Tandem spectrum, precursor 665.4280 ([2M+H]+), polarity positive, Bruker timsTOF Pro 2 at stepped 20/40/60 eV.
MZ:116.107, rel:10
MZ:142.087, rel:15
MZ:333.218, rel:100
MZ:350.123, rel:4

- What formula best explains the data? C19H28N2O3
- Main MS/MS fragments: 333.218 C19H29N2O3+; 142.087 C7H12NO2+; 116.107 C6H14NO+
- Tentative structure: CC1CN(C(=O)NCC2(c3ccccc3)CCOCC2)CC1CO
- Identify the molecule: (3S,4S)-3-(hydroxymethyl)-4-methyl-N-[(4-phenyloxan-4-yl)methyl]pyrrolidine-1-carboxamide
